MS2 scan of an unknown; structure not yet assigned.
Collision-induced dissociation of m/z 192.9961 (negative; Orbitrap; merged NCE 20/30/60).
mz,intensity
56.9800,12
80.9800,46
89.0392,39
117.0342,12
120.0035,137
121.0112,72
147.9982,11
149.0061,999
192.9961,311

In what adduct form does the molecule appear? [M-H]-. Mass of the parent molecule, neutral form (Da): 194.0038. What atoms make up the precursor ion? C9H5O3S-. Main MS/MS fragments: 149.0061 C8H5OS-, 121.0112 C7H5S-, 120.0035 C7H4S-. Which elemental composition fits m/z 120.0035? C7H4S-. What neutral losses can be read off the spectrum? CO2 (carbon dioxide) to 149.0061. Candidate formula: C9H6O3S. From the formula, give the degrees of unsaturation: 7. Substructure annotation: carboxylic acid, phenol, benzene ring, thiophene. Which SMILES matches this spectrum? c1(C(=O)O)cc(O)c2ccsc2c1.
